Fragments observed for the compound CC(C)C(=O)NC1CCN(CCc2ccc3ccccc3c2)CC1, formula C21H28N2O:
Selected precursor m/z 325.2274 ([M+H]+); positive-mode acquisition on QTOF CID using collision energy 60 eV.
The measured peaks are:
155.0863:999
153.0707:512
154.0782:308
129.0705:212
127.0551:212
115.0552:191
128.0627:169
152.0628:69
77.0399:33
